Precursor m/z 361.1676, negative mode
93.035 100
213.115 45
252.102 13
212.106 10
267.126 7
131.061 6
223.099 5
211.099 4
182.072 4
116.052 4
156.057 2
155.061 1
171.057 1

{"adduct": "[M-H]-", "neutral_mass": "362.1743", "formula": "C21H22N4O2", "rdbe": "13", "smiles": "Cc1ccc(NC(=O)C(C)Oc2ccccc2)c(-c2nc(C3CC3)n[nH]2)c1", "instrument": "Bruker timsTOF Pro 2", "collision_energy": "60 eV", "ccs": "195.9"}
